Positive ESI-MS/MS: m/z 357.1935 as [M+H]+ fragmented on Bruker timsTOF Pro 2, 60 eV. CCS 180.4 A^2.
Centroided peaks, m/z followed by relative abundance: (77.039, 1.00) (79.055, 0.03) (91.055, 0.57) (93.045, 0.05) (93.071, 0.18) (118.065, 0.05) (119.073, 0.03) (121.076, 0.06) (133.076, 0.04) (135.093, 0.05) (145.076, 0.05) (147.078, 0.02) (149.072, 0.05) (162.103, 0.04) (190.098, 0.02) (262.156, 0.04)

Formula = C19H24N4O3
Smiles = CCc1nnc(C)cc1C(=O)N1CC(OC)CC1COc1cccnc1
